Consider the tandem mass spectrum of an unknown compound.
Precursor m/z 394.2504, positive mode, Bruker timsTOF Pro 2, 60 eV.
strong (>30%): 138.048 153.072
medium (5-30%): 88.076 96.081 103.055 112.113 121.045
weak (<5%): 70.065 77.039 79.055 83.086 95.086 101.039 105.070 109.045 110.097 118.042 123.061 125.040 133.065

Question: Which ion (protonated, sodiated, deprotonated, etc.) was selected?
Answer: [M+H]+
Question: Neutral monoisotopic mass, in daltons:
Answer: 393.2428
Question: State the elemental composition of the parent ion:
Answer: C21H33FN3O3+
Question: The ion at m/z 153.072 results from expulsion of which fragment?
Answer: C12H23N3O2
Question: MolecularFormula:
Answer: C21H32FN3O3
Question: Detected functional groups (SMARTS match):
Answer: methoxy, tertiary amine, urea, benzene ring, piperidine, morpholine, aryl fluoride
Question: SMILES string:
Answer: CCC1(N2CCOCC2)CCN(C(=O)NC(C)c2ccc(OC)c(F)c2)CC1
